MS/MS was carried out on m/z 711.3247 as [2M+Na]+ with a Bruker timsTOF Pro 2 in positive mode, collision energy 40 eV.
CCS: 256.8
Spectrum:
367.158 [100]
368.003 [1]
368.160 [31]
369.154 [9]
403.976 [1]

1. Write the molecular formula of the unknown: C18H24N4OS
